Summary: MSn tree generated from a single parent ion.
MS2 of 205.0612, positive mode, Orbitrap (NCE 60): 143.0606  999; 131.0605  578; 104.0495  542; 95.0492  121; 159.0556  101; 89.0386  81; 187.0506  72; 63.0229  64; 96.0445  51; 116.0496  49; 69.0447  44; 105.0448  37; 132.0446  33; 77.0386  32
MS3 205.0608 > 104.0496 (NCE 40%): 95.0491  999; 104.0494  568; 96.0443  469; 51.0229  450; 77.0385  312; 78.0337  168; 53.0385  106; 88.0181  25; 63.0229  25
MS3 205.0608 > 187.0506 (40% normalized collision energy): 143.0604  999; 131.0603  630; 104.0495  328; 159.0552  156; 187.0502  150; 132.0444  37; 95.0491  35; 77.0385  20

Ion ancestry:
C10H9N2O3+ -(H2O)-> C10H7N2O2+
{"adduct": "[M+H]+", "formula": "C10H8N2O3", "smiles": "O=C(O)c1cc(-n2ccnc2)ccc1O"}
